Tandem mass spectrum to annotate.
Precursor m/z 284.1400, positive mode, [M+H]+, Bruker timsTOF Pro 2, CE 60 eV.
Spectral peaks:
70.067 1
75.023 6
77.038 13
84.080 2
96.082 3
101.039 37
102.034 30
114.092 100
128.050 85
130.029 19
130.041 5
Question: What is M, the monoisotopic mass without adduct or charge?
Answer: 283.1321
Question: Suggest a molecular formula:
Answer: C16H17N3O2
Question: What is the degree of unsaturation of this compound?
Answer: 10
Question: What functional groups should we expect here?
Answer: tertiary amine; nitrile; benzene ring; morpholine
Question: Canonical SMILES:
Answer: CC1COCCN1Cc1ncc(-c2ccc(C#N)cc2)o1
